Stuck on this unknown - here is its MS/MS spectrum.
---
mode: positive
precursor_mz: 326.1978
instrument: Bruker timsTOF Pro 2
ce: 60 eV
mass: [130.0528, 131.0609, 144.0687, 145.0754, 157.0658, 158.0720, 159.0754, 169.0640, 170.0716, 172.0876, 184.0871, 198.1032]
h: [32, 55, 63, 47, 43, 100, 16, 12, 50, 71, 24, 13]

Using [M+H]+, the arithmetic 326.1978 - 1.0073 gives 325.1905 Da for M.
A 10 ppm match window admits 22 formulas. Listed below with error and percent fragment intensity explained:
C18H23N5O +0.8 ppm, 97%
C15H24FN5O2 -2.7 ppm, 40%
C16H28N3O2P -4.3 ppm, 37%
C18H23N5O accounts for the largest share of fragment intensity and is selected (+0.8 ppm, RDBE 10).
Fragment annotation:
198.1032 C12H12N3+, loss of C6H12N2O
184.0871 C11H10N3+, loss of C7H14N2O
172.0876 C10H10N3+, loss of C8H14N2O
170.0716 C10H8N3+, loss of C8H16N2O
158.0720 C9H8N3+, loss of C9H16N2O
131.0609 C8H7N2+, loss of C10H17N3O
130.0528 C8H6N2+, loss of C10H18N3O
Proposed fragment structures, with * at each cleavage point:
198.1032 *CCN(CC*)c1ccnc2ccncc12
131.0609 *c1ccnc2ccncc12
130.0528 *c1ccnc2ccncc12
The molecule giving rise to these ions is C1CN(C(C)C(=O)NC2CC2)CCN1c1ccnc2ccncc12 (C18H23N5O).
